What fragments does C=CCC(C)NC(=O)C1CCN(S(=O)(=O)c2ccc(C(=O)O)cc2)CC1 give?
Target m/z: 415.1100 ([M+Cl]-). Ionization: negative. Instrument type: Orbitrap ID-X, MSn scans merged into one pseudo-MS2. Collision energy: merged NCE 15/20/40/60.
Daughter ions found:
            ProductMz    relative abundance
              78.9733                     6
              92.0504                    20
             141.0013                    39
             156.0122                   100
             335.1433                     6
             379.1335                    95
